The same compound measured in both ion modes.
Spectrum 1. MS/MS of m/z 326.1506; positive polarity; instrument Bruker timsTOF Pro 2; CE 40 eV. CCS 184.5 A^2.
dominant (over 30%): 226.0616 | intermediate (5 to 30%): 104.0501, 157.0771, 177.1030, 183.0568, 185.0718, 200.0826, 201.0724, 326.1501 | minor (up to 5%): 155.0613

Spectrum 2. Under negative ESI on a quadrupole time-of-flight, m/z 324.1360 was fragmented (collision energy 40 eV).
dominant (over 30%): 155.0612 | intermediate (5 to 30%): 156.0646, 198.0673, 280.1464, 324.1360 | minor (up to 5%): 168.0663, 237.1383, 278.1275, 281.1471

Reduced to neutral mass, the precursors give 325.1433 from 326.1506 as [M+H]+, 325.1433 from 324.1360 as [M-H]-.
Write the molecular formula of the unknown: C18H19N3O3
Interpreted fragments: from the [M-H]- precursor, 280.1464 C17H18N3O-; 198.0673 C11H8N3O-; 155.0612 C10H7N2-
Suggested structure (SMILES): O=C(NC1CCCCC1C(=O)O)c1cnc(-c2ccccc2)nc1
